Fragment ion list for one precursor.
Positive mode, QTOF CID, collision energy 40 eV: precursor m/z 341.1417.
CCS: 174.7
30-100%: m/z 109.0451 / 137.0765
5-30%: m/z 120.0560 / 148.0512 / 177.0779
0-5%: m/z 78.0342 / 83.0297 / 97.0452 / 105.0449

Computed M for [M+H]+: 341.1417 - 1.0073 = 340.1344
Taking C18H17FN4O2 from the 61 candidates at 10 ppm (+2.6 ppm error, RDBE 12).
Can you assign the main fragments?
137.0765 C9H10F+, loss of C9H8N4O2
120.0560 C6H6N3+, loss of C12H12FNO2
109.0451 C7H6F+, loss of C11H12N4O2; fluorobenzyl
Final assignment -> 2-(3-fluorophenyl)-2-methyl-N-{[3-(pyridin-2-yl)-1,2,4-oxadiazol-5-yl]methyl}propanamide, C18H17FN4O2, CC(C)(C(=O)NCc1nc(-c2ccccn2)no1)c1cccc(F)c1
